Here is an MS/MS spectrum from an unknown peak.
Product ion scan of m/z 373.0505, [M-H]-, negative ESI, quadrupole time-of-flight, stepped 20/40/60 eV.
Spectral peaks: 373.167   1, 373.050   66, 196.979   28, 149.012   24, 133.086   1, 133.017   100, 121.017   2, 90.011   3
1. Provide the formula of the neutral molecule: C17H14N2O6S
2. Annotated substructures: ester, methoxy, aniline nitrogen, sulfonamide, benzene ring
3. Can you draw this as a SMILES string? COC(=O)c1ccc2c(c1)CCN2S(=O)(=O)c1ccc2[nH]c(=O)oc2c1
